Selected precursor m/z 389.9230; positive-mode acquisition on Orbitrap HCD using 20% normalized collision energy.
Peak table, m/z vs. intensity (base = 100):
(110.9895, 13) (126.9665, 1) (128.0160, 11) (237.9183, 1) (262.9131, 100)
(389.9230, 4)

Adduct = [M+H]+
Formula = C11H8IN3OS2
Smiles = O=C(NC(=S)Nc1ccc(I)cn1)c1cccs1
